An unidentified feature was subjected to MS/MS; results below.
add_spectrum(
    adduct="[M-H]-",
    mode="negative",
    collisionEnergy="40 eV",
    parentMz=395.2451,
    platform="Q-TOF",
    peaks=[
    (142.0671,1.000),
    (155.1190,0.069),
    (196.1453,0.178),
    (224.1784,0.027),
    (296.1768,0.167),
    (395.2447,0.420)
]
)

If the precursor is [M-H]-, then M = 395.2451 + 1.0073 = 396.2524 Da.
formula_candidates=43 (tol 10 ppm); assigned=C23H32N4O2; error=-0.4 ppm; rdbe=10
Major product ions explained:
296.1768 C18H22N3O-, loss of C5H9NO
196.1453 C10H18N3O-, loss of C13H13NO
155.1190 C8H15N2O-, loss of C15H16N2O
142.0671 C10H8N-, loss of C13H23N3O2
Here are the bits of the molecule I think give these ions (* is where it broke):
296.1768 *CN1CCCN(CC(=O)Nc2cccc3ccccc23)CC1
142.0671 *Nc1cccc2ccccc12
Top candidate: N-tert-butyl-2-(4-{[(naphthalen-1-yl)carbamoyl]methyl}-1,4-diazepan-1-yl)acetamide, C23H32N4O2, SMILES CC(C)(C)NC(=O)CN1CCCN(CC(=O)Nc2cccc3ccccc23)CC1
